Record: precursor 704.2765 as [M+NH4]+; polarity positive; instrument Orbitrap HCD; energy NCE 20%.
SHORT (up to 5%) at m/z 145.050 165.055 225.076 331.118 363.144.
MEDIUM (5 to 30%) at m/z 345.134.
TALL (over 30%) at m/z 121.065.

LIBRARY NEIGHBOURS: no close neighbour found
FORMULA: C31H42O17
FRAGMENTS: 345.134 C19H21O6+; 165.055 C9H9O3+; 121.065 C8H9O+
CLASS: Prenol lipids / Terpene glycosides
NP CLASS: Terpenoids; Monoterpenoids
GROUPS: ester, phenol, alcohol, methoxy, glycoside, benzene ring
SMILES: CC=C1C(OC2OC(COC3OC(CO)C(O)C(O)C3O)C(O)C(O)C2O)OC=C(C(=O)OC)C1CC(=O)OCCc1ccc(O)cc1
NAME: Excelside b
REPORTED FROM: Fraxinus excelsior, Fraxinus angustifolia
